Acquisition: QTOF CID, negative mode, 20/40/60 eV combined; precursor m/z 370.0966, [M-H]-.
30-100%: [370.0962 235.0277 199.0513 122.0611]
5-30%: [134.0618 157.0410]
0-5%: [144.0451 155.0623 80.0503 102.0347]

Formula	C19H18ClN3O3
Rdbe	12
Groups	amide; benzene ring; pyridine; aryl chloride
Name	3-(2-chlorophenyl)-N-[(4,6-dimethyl-2-oxo-1,2-dihydropyridin-3-yl)methyl]-5-methyl-1,2-oxazole-4-carboxamide
Smiles	Cc1cc(C)c(CNC(=O)c2c(-c3ccccc3Cl)noc2C)c(=O)[nH]1
